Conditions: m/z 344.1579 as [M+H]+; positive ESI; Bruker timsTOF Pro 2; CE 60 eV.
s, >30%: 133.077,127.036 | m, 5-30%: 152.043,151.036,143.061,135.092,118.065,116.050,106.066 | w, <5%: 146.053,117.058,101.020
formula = C19H19F2N3O
smiles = NC(=O)N1CCc2ccc(NC3CC(c4cc(F)cc(F)c4)C3)cc21
